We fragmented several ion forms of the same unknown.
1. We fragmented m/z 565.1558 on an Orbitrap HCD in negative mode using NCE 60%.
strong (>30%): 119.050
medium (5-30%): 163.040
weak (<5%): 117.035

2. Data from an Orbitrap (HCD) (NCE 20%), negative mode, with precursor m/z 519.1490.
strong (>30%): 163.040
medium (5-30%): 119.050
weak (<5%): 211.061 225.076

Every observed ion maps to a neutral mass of 520.1576 from 565.1558 as [M+HCOO]-, 520.1563 from 519.1490 as [M-H]-.
formula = C25H28O12
fragments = from the [M+HCOO]- precursor, 163.040 C9H7O3-, 119.050 C8H7O-
class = Tannins / Hydrolyzable tannins
smiles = COc1cc(C(=O)OCC2OC(Oc3ccccc3C=CC(=O)O)C(O)C(O)C2O)cc(OC)c1OC
